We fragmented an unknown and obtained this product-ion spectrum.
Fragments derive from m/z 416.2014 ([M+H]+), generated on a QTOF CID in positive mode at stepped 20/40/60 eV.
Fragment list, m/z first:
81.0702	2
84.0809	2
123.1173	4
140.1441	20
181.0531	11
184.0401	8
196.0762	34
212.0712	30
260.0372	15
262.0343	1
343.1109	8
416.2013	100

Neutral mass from [M+H]+: 416.2014 - 1.0073 = 415.1941 Da.
Taking C22H29N3O3S from the 102 candidates at 10 ppm (+2.8 ppm error, RDBE 10).
Annotated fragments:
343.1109 C18H19N2O3S+, loss of C4H11N
260.0372 C13H10NO3S+, loss of C9H20N2
196.0762 C13H10NO+, loss of C9H20N2O2S
181.0531 C12H7NO+, loss of C10H23N2O2S
140.1441 C9H18N+, loss of C13H12N2O3S
123.1173 C9H15+, loss of C13H15N3O3S
Suggested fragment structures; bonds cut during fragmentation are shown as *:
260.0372 *S(=O)(=O)c1ccc2c3c(cccc13)C(=O)N2CC
196.0762 *c1ccc2c3c(cccc13)C(=O)N2CC
181.0531 *CN1C(=O)c2cccc3c(*)ccc1c23
140.1441 *C1CC(C)(C)NC(C)(C)C1
Our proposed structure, CCN1C(=O)c2cccc3c(S(=O)(=O)NC4CC(C)(C)NC(C)(C)C4)ccc1c23, matches the formula C22H29N3O3S.
